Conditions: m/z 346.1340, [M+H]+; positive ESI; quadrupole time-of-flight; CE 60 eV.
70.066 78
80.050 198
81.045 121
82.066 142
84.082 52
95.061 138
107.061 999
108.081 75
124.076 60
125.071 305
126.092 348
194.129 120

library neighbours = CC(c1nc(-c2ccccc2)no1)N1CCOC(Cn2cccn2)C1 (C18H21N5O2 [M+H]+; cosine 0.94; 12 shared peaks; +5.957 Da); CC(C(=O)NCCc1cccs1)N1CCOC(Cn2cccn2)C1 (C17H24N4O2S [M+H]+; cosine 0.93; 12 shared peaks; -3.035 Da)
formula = C16H19N5O2S
fragments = 194.129 C10H16N3O+; 126.092 C7H12NO+; 125.071 C6H9N2O+; 107.061 C6H7N2+; 95.061 C5H7N2+; 82.066 C5H8N+; 81.045 C4H5N2+; 80.050 C5H6N+
rdbe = 10
smiles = c1ccc(-c2noc(C(C)N3CCOC(Cn4cccn4)C3)n2)s1
name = 2-[(1H-pyrazol-1-yl)methyl]-4-{1-[3-(thiophen-2-yl)-1,2,4-oxadiazol-5-yl]ethyl}morpholine
